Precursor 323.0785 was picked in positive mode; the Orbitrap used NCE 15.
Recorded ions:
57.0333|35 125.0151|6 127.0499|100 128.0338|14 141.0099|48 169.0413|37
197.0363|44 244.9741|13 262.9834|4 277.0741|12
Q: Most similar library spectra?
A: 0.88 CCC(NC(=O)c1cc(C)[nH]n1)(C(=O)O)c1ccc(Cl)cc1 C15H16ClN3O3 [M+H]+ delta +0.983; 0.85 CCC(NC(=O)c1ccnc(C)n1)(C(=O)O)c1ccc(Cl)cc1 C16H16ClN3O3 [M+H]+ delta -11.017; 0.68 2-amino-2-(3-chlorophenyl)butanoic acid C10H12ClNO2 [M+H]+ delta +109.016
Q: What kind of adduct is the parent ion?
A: [M+H]+
Q: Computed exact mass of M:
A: 322.0720
Q: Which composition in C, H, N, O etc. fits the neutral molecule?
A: C15H15ClN2O4
Q: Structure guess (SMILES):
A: CCC(NC(=O)c1ncoc1C)(C(=O)O)c1ccc(Cl)cc1
